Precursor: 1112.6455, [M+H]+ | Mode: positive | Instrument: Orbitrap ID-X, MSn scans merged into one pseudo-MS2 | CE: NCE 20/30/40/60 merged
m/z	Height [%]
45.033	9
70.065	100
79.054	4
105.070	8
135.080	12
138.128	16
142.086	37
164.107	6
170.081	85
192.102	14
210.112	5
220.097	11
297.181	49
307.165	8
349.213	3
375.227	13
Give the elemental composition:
C57H89N7O15
The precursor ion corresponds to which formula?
C57H90N7O15+
Top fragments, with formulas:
297.181 C15H25N2O4+, 170.081 C8H12NO3+, 70.065 C4H8N+
What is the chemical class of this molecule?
Organic acids and derivatives > Peptidomimetics
Moieties:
lactone; amide; lactam; ketone; alcohol; methoxy; benzene ring
Give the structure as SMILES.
CCC(C)C1NC(=O)C(NC(=O)C(CC(C)C)N(C)C(=O)C2CCCN2C(=O)C(C)O)C(C)OC(=O)C(Cc2ccc(OC)cc2)N(C)C(=O)C2CCCN2C(=O)C(CC(C)C)NC(=O)C(C)C(=O)C(C(C)C)OC(=O)CC1O
Compound:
Didemnin B
